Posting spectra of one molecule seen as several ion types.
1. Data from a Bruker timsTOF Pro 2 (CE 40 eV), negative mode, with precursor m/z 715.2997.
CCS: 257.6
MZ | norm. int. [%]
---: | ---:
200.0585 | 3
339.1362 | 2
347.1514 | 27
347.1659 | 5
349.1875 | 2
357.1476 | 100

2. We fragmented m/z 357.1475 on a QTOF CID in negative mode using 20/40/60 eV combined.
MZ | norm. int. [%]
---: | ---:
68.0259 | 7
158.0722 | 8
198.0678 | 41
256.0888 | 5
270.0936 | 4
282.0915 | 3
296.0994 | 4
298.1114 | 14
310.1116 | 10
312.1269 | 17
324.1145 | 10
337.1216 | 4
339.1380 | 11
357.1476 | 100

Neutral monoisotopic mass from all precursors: 358.1535 from 715.2997 as [2M-H]-, 358.1548 from 357.1475 as [M-H]-.
Anyone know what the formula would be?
C20H18N6O
Fragment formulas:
from the [M-H]- precursor, 339.1380 C20H15N6-; 324.1145 C19H12N6-; 198.0678 C11H8N3O-; 158.0722 C9H8N3-; 68.0259 C2H2N3-
Top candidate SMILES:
Cc1c[nH]c(-c2ccccc2NC(=O)c2ccc(-n3cncn3)c(C)c2)n1
